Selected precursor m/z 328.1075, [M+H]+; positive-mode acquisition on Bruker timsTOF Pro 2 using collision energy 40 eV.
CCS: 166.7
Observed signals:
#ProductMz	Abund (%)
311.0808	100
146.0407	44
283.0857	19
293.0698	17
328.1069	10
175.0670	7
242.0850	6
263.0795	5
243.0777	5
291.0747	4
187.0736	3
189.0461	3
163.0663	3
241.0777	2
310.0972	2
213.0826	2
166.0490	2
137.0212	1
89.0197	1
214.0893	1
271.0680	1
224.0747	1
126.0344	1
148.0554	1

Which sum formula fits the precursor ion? C15H14F4N3O+
Which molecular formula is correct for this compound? C15H13F4N3O
Equivalents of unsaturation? 9
List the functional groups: amide, aniline nitrogen, benzene ring, pyridine, pyrrolidine, trifluoromethyl, aryl fluoride
Proposed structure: NC(=O)C1CN(c2ccc3ccc(F)cc3n2)CC1C(F)(F)F
Best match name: (3S,4S)-1-(7-fluoroquinolin-2-yl)-4-(trifluoromethyl)pyrrolidine-3-carboxamide
